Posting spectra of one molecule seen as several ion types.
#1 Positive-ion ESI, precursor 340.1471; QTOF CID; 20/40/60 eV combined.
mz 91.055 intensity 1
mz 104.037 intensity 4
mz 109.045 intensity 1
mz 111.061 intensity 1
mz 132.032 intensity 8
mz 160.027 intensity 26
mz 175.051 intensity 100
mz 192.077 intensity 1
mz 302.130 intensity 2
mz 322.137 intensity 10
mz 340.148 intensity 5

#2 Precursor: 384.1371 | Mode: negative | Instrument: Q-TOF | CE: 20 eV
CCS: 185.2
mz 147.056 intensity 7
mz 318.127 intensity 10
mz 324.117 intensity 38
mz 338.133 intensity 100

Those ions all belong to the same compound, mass 339.1398 from 340.1471 as [M+H]+, 339.1389 from 384.1371 as [M+HCOO]-.
From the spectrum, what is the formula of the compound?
C16H19F2N3O3
Assigned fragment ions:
from the [M+HCOO]- precursor, 338.133 C16H18F2N3O3-; 324.117 C15H16F2N3O3-; 147.056 C8H7N2O-
Proposed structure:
COc1cccn2ncc(C(=O)NCC3(O)CCC(F)(F)CC3)c12
Identified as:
N-[(4,4-difluoro-1-hydroxycyclohexyl)methyl]-4-methoxypyrazolo[1,5-a]pyridine-3-carboxamide
